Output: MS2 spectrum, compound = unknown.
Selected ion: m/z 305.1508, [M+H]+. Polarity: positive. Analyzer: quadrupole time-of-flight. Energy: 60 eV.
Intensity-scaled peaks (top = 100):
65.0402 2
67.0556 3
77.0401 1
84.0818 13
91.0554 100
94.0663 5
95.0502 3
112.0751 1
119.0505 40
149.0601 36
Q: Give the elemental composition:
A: C16H20N2O4
Q: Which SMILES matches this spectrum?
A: c1cc(CCNC(=O)C2CCCCC(=O)N2)cc2c1OCO2
